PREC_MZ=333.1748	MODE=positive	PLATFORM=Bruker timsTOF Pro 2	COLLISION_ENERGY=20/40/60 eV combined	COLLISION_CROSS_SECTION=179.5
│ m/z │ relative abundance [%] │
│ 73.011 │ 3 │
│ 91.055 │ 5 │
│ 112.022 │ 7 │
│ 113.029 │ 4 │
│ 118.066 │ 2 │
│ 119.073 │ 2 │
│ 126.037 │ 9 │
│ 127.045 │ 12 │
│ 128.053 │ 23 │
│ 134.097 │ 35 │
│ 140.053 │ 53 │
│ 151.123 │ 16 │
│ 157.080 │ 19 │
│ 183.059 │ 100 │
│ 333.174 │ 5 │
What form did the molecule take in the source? [M+H]+. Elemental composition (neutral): C17H24N4OS. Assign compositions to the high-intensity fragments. 183.059 C8H11N2OS+, 157.080 C7H13N2S+, 151.123 C9H15N2+, 140.053 C7H10NS+, 134.097 C9H12N+, 128.053 C6H10NS+, 127.045 C6H9NS+, 126.037 C6H8NS+. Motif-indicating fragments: 91.055 = benzyl/tropylium. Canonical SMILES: Cc1csc(C(C)CNC(=O)NCc2cccc(N(C)C)c2)n1. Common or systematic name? 1-{[3-(dimethylamino)phenyl]methyl}-3-[2-(4-methyl-1,3-thiazol-2-yl)propyl]urea.
